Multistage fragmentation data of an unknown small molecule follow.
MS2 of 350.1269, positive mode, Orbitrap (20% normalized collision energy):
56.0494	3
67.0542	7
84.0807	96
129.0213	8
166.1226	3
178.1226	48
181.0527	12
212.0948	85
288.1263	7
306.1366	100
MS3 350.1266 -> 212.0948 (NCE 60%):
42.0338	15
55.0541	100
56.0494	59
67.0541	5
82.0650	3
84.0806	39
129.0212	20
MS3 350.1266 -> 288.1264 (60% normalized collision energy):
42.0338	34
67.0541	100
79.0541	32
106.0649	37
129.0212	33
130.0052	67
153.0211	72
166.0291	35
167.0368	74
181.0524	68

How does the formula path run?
C17H21ClN3O3+ -(C7H6O3)-> C10H15ClN3+
C17H21ClN3O3+ -(CH2O3)-> C16H19ClN3+
1. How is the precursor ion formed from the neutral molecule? [M+H]+
2. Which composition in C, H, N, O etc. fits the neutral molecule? C17H20ClN3O3
3. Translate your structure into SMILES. O=C(O)C1(C(=O)N2CCC(Nc3ncccc3Cl)CC2)CC=CC1
